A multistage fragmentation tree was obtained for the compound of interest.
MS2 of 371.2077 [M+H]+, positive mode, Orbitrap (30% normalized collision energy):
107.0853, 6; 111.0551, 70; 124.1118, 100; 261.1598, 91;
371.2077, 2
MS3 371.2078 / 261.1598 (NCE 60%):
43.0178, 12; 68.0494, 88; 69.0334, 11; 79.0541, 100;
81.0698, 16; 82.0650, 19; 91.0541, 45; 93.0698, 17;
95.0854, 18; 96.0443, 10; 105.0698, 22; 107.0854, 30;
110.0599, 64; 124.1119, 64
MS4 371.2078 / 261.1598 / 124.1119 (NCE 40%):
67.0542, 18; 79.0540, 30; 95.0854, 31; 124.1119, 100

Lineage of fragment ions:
C20H27N4O3+, minus C5H6N2O gives C15H21N2O2+, minus C7H7NO2 gives C8H14N+
Question: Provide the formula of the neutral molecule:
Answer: C20H26N4O3
Question: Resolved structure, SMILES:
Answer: N1(C(=O)Cc2c(C)noc2C)CC2CCCC2(COc2ncc(C)cn2)C1
